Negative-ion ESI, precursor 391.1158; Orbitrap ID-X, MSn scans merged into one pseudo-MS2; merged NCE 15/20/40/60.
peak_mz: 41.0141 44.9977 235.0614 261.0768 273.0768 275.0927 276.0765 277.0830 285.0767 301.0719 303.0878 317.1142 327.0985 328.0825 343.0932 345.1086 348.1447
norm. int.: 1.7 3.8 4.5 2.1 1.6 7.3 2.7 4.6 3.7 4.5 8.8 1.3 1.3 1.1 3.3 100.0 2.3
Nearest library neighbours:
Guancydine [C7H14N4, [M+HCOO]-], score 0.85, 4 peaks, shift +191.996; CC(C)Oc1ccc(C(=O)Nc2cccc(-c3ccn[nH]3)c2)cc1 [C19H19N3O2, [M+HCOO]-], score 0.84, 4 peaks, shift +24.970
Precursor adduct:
[M+HCOO]-
Possible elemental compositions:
C10H24ClFN6S2 (-0.1 ppm), C18H14N6O2 (-0.7 ppm), C15H18ClF3N4 (+1.1 ppm), C13H22F4N2S2 (+4.5 ppm), C12H24FO8P (-4.9 ppm); 43 CHNOPSFCl formulas within 5 ppm
Which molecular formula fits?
C18H14N6O2
Chemotaxonomic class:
Organoheterocyclic compounds / Pteridines and derivatives
Identify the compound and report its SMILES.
Nc1nc(N)c2nc(-c3cccc(O)c3)c(-c3cccc(O)c3)nc2n1
